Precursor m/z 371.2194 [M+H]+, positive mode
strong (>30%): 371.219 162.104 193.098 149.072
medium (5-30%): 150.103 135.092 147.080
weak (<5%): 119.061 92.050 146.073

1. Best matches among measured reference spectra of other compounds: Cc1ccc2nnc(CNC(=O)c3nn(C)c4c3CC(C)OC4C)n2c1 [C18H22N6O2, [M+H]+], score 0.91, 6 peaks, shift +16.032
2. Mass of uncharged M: 370.2117
3. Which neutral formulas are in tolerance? C19H26N6O2 (+1.1 ppm), C19H34N2OS2 (+2.3 ppm), C27H27F (+6.6 ppm); 52 CHNOPSFCl formulas within 10 ppm
4. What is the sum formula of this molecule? C19H26N6O2
5. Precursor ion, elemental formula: C19H27N6O2+
6. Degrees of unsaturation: 10
7. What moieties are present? amide, pyrazole, pyrimidine
8. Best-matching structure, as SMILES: CC1Cc2c(C(=O)N3CCc4nc(N(C)C)ncc4C3)nn(C)c2C(C)O1
9. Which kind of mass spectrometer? Bruker timsTOF Pro 2
10. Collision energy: stepped 20/40/60 eV
11. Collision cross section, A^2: 200.6
